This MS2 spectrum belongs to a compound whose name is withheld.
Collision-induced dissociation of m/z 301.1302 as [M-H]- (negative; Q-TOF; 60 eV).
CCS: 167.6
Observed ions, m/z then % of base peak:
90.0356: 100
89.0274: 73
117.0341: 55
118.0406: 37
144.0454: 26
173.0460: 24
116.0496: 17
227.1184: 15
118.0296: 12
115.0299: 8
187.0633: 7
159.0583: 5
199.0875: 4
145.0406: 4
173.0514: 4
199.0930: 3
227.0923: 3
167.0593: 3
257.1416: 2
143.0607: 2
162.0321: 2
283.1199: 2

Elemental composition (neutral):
C15H18N4O3
Which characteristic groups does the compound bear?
carboxylic acid, amide, benzene ring, piperidine
Which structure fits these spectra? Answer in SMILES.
c1cc2[nH]nnc2cc1C(=O)N1CCCCC1CCC(=O)O
